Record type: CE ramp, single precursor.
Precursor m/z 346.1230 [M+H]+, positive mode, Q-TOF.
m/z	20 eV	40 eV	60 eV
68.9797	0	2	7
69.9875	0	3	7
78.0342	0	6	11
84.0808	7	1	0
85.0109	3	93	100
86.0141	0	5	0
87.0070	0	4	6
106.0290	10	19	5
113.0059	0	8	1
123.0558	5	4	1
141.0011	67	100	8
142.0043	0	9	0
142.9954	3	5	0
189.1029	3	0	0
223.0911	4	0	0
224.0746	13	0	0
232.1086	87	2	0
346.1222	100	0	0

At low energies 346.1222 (C17H20N3O3S+) dominates the spectrum; 85.0109 (C4H5S+) does so at high energies.
fragments	232.1086 C12H14N3O2+; 224.0746 C11H14NO2S+; 141.0011 C6H5O2S+; 106.0290 C6H4NO+; 85.0109 C4H5S+; 78.0342 C5H4N+
formula	C17H19N3O3S
smiles	CSc1ccc(C(=O)N2CCC(NC(=O)c3cccnc3)CC2)o1
